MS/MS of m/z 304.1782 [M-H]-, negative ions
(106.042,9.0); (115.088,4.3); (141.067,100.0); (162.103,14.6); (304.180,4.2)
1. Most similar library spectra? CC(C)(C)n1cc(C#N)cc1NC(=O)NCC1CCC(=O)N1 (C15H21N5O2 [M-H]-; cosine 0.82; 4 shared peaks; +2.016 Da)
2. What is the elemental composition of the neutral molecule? C15H23N5O2
3. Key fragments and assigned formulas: 162.103 C9H12N3-, 141.067 C6H9N2O2-, 106.042 C5H4N3-
4. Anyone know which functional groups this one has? amide, nitrile, urea
5. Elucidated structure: c1c(C#N)cn(C(C)(C)C)c1NC(=O)NC(C)C(=O)NCC
6. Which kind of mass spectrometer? Bruker timsTOF Pro 2
7. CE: 20 eV
8. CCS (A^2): 180.3
